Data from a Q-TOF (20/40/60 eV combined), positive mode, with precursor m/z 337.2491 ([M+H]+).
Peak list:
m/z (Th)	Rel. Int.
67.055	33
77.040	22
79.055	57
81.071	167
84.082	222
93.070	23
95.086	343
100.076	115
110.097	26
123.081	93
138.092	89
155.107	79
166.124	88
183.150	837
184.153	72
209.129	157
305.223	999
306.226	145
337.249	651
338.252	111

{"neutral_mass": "336.2413", "fragments": "305.223 C18H29N2O2+; 209.129 C11H17N2O2+; 183.150 C10H19N2O+; 123.081 C8H11O+; 100.076 C5H10NO+; 95.086 C7H11+; 84.082 C5H10N+; 81.071 C6H9+", "neutral_losses": "CH4O (methanol) to 305.223", "formula": "C19H32N2O3", "groups": "amide; lactam; methoxy; piperidine", "smiles": "COC1CCCC(CC(=O)N2CCC(N3CCCCC3=O)CC2)C1"}
